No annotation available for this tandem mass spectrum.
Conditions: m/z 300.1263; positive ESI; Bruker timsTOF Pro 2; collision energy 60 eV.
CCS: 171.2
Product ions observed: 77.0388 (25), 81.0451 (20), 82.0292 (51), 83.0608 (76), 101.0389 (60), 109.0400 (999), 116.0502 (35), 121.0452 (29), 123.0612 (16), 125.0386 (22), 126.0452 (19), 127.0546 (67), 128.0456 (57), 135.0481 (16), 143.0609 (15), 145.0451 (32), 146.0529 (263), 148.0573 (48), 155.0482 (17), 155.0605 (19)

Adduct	[M+H]+
Precursor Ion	C15H15FN5O+
Fragments	109.0400 C5H5N2O+; 83.0608 C4H7N2+
Formula	C15H14FN5O
Smiles	Cc1ccc(F)c(-c2cc(NC(=O)c3cnn(C)c3)[nH]n2)c1
Name	N-[3-(2-fluoro-5-methylphenyl)-1H-pyrazol-5-yl]-1-methyl-1H-pyrazole-4-carboxamide
